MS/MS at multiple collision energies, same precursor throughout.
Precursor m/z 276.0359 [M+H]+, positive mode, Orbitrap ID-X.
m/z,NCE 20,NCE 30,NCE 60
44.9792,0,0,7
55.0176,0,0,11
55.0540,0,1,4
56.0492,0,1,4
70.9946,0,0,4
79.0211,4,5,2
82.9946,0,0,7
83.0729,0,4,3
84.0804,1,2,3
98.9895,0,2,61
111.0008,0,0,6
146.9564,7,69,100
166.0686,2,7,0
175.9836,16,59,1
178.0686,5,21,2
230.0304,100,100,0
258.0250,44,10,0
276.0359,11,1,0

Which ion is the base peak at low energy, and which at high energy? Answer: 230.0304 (C9H12NO2S2+) and 146.9564 (C4H3O2S2+), respectively.
{"fragments": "258.0250 C10H12NO3S2+, 230.0304 C9H12NO2S2+, 175.9836 C5H6NO2S2+, 146.9564 C4H3O2S2+, 55.0176 C3H3O+", "formula": "C10H13NO4S2", "smiles": "O=C(O)C1CCCN(S(=O)(=O)c2cccs2)C1"}
